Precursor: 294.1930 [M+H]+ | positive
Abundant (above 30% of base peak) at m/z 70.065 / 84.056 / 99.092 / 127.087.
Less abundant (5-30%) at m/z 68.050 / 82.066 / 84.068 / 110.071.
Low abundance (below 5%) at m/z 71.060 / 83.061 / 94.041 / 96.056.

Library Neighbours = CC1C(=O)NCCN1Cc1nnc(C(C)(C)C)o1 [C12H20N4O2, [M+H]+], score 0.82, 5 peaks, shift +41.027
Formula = C14H23N5O2
Fragments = 127.087 C6H11N2O+, 110.071 C5H8N3+, 99.092 C5H11N2+, 84.068 C4H8N2+, 84.056 C3H6N3+, 82.066 C5H8N+, 70.065 C4H8N+, 68.050 C4H6N+
Smiles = CCC(C)n1nccc1NC(=O)C(C)N1CCNC(=O)C1
Name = N-[1-(butan-2-yl)-1H-pyrazol-5-yl]-2-(3-oxopiperazin-1-yl)propanamide
Instrument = Bruker timsTOF Pro 2
Collision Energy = 60 eV
Ccs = 165.7
